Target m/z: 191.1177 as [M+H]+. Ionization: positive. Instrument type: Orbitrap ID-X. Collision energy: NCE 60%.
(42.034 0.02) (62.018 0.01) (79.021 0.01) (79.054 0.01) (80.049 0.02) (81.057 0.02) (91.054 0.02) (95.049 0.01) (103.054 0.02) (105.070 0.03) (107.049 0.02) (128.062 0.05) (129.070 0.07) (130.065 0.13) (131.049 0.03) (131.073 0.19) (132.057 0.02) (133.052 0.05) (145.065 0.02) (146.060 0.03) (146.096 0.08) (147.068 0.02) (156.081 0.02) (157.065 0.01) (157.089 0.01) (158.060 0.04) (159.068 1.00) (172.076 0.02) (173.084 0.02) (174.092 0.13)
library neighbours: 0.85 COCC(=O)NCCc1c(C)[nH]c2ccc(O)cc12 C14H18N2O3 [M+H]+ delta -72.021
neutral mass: 190.1106
formula: C11H14N2O
precursor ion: C11H15N2O+
diagnostic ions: 130.065 = indolylmethyl (quinolinium)
groups: phenol, primary amine, benzene ring, indole
smiles: Cc1[nH]c2ccc(O)cc2c1CCN
name: 2-Methyl-5-hydroxytryptamine
